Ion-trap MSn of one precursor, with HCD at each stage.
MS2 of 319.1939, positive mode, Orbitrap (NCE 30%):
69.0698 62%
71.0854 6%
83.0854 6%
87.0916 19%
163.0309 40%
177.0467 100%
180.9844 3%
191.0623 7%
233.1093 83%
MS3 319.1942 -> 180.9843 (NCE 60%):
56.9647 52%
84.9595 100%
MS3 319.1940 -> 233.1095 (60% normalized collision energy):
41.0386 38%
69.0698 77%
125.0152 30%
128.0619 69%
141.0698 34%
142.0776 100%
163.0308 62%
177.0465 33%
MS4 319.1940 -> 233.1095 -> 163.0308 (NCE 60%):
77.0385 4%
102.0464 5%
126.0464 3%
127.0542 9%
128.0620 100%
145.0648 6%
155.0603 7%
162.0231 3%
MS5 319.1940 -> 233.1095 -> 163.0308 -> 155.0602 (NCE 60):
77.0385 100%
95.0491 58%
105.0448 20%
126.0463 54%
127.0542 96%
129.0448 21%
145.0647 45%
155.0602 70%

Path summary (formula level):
C19H28ClN2+ -(C4H10N2)-> C15H18Cl+ -(C5H10)-> C10H8Cl+
{"adduct": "[M+H]+", "formula": "C19H27ClN2", "smiles": "C1CC(C)(C)CC(c2ccc(Cl)cc2)=C1CN1CCNCC1"}
